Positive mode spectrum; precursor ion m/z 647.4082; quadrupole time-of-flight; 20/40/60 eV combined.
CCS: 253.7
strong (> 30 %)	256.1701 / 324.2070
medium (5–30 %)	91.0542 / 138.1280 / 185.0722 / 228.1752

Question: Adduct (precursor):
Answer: [2M+H]+
Question: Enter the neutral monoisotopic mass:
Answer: 323.1998
Question: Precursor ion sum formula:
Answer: C40H51N6O2+
Question: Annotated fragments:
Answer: 324.2070 C20H26N3O+, 256.1701 C17H22NO+, 228.1752 C16H22N+
Question: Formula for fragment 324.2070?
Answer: C20H26N3O+
Question: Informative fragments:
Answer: 91.0542 = benzyl/tropylium
Question: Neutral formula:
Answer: C20H25N3O
Question: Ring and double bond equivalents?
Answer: 10
Question: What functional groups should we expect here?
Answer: amide, benzene ring, piperidine, pyrazole
Question: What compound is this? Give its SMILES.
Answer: O=C(c1ccc(Cn2cccn2)cc1)N1CCCC2CCCCC21
